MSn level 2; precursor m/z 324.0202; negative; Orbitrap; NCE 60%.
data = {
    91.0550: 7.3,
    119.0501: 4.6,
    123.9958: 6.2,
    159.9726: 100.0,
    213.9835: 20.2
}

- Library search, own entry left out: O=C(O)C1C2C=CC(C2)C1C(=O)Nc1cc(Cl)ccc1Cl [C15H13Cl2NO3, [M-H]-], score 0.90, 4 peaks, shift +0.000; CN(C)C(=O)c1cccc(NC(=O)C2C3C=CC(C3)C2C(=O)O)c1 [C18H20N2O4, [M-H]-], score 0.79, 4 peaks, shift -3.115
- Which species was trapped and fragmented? [M-H]-
- Neutral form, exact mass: 325.0272
- Possible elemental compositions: C6H15Cl2FN5O3P (+0.4 ppm), C15H13Cl2NO3 (+0.7 ppm), C6H11F4N5O2S2 (-4.8 ppm); 43 CHNOPSFCl formulas within 5 ppm
- Give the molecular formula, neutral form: C15H13Cl2NO3
- Any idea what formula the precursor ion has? C15H12Cl2NO3-
- Exercise: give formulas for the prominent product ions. 213.9835 C9H6Cl2NO-, 159.9726 C6H4Cl2N-, 123.9958 C6H3ClN-, 119.0501 C8H7O-, 91.0550 C7H7-
- How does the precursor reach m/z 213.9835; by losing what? C6H6O2
- 2D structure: O=C(O)C1C2C=CC(C2)C1C(=O)Nc1ccc(Cl)c(Cl)c1
